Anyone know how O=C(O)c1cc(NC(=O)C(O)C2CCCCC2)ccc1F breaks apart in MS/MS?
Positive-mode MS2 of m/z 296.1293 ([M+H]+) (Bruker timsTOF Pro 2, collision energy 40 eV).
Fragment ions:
(78.0352, 3%) (79.0556, 5%) (80.0148, 3%) (81.0712, 12%) [C6H9+] (92.0503, 4%) (95.0864, 23%) [C7H11+] (106.0296, 13%) (110.0407, 3%) [C6H5FN+] (112.0561, 3%) [C6H7FN+] (134.0244, 48%) (138.0359, 8%) [C7H5FNO+] (139.0201, 5%) [C7H4FO2+] (154.0306, 100%) [C7H5FNO2+] (156.0464, 7%) [C7H7FNO2+] (164.0152, 7%) [C8H3FNO2+] (166.0307, 5%) [C8H5FNO2+] (168.0462, 7%) [C8H7FNO2+] (182.0257, 15%) [C8H5FNO3+] (194.0620, 3%) [C10H9FNO2+] (260.1075, 3%) [C15H15FNO2+]
